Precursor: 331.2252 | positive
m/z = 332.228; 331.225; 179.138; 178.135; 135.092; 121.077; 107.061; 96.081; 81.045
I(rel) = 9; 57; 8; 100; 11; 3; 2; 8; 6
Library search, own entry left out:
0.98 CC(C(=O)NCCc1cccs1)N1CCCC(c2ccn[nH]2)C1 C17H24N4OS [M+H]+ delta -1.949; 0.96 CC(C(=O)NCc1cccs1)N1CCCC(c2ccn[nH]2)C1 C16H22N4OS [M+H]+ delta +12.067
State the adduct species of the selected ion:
[M+H]+
Exact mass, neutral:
330.2168
Candidate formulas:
C16H31ClN4O (-2.2 ppm), C17H26N6O (+3.4 ppm), C21H30O3 (-4.8 ppm); 17 CHNOPSFCl formulas within 10 ppm
Suggest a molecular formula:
C17H26N6O
Ring/double-bond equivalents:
8
What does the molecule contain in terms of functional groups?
amide, tertiary amine, piperidine, pyrazole
Proposed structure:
Cc1nn(C)c(C)c1NC(=O)C(C)N1CCCC(c2ccn[nH]2)C1
Common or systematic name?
2-[3-(1H-pyrazol-5-yl)piperidin-1-yl]-N-(1,3,5-trimethyl-1H-pyrazol-4-yl)propanamide
Instrument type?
Bruker timsTOF Pro 2
Which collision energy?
20/40/60 eV combined
Collision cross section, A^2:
182.8
